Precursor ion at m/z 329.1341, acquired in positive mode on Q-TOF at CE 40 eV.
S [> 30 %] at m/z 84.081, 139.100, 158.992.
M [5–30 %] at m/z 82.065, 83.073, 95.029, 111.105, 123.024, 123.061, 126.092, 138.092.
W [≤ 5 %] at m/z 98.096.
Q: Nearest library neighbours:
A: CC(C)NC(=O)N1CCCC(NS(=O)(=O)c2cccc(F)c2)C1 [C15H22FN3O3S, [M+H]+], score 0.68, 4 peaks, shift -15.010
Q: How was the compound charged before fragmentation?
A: [M+H]+
Q: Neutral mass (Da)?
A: 328.1257
Q: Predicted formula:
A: C15H21FN2O3S
Q: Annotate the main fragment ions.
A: 158.992 C6H4FO2S+; 139.100 C8H13NO+; 84.081 C5H10N+
Q: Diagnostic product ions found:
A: 84.081 = tetrahydropyridinium (piperidine type)
Q: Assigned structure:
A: CNC1CCCN(C(=O)C(C)S(=O)(=O)c2ccc(F)cc2)C1
